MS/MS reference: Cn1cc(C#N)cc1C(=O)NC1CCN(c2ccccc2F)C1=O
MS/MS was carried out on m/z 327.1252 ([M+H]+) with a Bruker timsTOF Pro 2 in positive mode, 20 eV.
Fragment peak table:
124.056 18
133.040 100
178.067 54
193.077 8
221.073 87
281.121 3
309.115 40
327.126 44
